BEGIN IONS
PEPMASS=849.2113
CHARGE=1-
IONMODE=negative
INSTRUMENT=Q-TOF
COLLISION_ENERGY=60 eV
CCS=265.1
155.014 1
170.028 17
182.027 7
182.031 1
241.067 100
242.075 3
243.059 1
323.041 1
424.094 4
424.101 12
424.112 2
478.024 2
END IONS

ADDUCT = [2M-H]-
FORMULA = C18H23N3O5S2
FRAGMENTS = 182.027 C8H8NO2S-; 170.028 C7H8NO2S-
GROUPS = amide; sulfonamide; benzene ring
SMILES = O=S(N)(=O)c1ccc(CCNC(=O)CCNS(=O)(=O)c2ccc(C)cc2)cc1
